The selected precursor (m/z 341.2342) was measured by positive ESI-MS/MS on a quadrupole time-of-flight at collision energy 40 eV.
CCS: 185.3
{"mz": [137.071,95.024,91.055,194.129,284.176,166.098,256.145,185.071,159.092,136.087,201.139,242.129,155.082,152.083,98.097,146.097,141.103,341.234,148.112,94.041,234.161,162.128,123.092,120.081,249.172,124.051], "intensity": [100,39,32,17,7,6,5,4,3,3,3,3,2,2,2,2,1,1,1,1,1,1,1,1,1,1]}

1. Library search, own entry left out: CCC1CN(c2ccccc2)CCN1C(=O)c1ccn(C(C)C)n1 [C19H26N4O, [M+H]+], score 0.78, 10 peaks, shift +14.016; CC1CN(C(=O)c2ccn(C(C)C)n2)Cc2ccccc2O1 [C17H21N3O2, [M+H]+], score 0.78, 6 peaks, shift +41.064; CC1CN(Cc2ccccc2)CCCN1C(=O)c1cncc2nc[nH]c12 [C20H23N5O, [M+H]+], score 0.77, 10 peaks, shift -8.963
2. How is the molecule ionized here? [M+H]+
3. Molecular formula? C20H28N4O
4. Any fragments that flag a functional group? 91.055 = benzyl/tropylium
5. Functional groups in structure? amide; tertiary amine; benzene ring; imidazole
6. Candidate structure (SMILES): CC1CN(Cc2ccccc2)CCCN1C(=O)c1cn(C(C)C)cn1
